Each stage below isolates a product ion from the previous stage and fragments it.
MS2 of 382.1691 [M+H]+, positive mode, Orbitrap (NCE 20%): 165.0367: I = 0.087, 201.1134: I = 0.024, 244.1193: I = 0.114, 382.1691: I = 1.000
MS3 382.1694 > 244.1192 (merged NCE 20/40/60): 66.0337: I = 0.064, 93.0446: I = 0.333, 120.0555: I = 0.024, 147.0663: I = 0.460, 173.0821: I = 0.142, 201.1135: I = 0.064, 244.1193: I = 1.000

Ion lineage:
C20H24N5OS+ -(C8H10S)-> C12H14N5O+
Chemical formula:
C20H23N5OS
Compound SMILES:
O=C(NC1CCN(c2nnc3ccccn23)CC1)c1cc2c(s1)CCCC2
Known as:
N-(1-{[1,2,4]TRIAZOLO[4,3-A]PYRIDIN-3-YL}PIPERIDIN-4-YL)-4,5,6,7-TETRAHYDRO-1-BENZOTHIOPHENE-2-CARBOXAMIDE
